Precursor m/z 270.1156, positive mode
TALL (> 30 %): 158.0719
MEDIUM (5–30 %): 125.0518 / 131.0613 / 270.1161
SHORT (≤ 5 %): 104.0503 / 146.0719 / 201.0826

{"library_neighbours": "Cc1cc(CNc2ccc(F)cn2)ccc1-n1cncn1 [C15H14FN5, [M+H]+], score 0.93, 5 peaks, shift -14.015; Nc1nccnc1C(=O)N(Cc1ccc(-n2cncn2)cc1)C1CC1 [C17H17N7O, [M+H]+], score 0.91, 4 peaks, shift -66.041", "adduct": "[M+H]+", "formula": "C14H12FN5", "fragments": "158.0719 C9H8N3+; 146.0719 C8H8N3+; 125.0518 C6H6FN2+; 104.0503 C7H6N+", "smiles": "Fc1cccnc1NCc1ccc(-n2cncn2)cc1", "instrument": "Bruker timsTOF Pro 2", "collision_energy": "20 eV", "ccs": "163.2"}
